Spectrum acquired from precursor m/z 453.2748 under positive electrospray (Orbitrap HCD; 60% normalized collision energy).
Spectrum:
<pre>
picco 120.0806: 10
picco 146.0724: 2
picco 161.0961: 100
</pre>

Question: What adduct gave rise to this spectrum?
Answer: [M+H]+
Question: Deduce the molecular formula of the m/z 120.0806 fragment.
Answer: C8H10N+
Question: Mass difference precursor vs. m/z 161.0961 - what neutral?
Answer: C16H24N2O3
Question: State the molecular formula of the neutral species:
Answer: C27H36N2O4
Question: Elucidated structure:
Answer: COC(=O)C(Cc1ccccc1)NC(=O)C(CC(C)C)NC(=O)c1ccc(C(C)(C)C)cc1
